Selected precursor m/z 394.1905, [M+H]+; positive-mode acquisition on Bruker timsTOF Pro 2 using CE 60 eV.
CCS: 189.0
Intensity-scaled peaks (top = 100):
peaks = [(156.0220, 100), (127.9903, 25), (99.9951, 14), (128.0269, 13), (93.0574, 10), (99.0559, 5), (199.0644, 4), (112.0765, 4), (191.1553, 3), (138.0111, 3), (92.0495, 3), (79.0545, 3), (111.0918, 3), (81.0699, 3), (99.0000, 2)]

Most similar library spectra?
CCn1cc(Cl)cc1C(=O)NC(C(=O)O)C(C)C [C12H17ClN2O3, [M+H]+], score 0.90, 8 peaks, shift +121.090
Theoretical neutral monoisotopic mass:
393.1819
Formula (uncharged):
C20H28ClN3O3
Assign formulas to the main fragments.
156.0220 C7H7ClNO+, 127.9903 C5H3ClNO+, 99.9951 C4H3ClN+
Number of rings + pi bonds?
8
What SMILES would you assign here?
CCn1cc(Cl)cc1C(=O)N1CCN(C(=O)C2CC2)C2(CCOCC2)CC1
